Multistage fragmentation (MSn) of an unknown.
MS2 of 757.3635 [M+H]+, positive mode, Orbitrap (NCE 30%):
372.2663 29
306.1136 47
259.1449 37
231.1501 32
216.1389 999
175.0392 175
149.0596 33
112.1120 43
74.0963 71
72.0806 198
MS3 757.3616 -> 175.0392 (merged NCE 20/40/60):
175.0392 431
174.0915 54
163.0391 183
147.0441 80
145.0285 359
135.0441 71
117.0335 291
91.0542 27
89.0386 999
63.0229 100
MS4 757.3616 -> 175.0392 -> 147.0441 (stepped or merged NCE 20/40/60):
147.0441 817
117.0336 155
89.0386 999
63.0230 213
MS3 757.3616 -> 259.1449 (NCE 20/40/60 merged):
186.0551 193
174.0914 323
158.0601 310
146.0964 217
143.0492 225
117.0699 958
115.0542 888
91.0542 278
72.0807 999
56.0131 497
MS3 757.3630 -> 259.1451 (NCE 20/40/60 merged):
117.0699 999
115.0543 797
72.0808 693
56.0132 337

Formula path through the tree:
C42H53N4O7S+ -(C32H46N4O4S)-> C10H7O3+ -(CO)-> C9H7O2+
C42H53N4O7S+ -(C27H34N2O5S)-> C15H19N2O2+
C42H53N4O7S+ -(C27H34N2O5S)-> C15H19N2O2+
What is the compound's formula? C42H52N4O7S. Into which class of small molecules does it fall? Hybrid peptides. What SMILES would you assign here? c1(OC)ccc2cc(S(=O)(=O)NC(CC(=O)NC(Cc3ccc(CN4C(C)CCCC4C)cc3)C(=O)N(C)C(C)C)c3ccc4c(c3)OCO4)ccc2c1.
